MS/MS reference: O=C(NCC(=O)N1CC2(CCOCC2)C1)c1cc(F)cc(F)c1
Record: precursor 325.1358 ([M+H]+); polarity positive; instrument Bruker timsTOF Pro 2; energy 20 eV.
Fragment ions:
# m/z;Intensität
93.070;3
111.081;4
128.108;59
141.015;12
170.042;16
198.037;30
307.126;6
325.137;100
